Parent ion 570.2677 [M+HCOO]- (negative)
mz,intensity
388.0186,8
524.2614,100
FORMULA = C26H35N7O5
FRAGMENTS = 524.2614 C26H34N7O5-
GROUPS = amide; phenol; guanidine; benzene ring
NAME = DTP3
SMILES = c1(CC(NC(=O)C(CCCN=C(N)N)NC(=O)C(Cc2ccc(O)cc2)NC(C)=O)C(N)=O)ccccc1
INSTRUMENT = Orbitrap ID-X
COLLISION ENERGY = 15% (normalized)
